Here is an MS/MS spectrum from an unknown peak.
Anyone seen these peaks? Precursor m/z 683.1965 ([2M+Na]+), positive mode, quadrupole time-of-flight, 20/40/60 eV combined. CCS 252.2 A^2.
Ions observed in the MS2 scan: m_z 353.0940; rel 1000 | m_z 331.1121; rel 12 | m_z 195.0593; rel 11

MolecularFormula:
C17H18N2O3S
Inferred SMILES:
COc1ccc2c(c1)CN(C(=O)c1csc(C3CC3)n1)CCO2
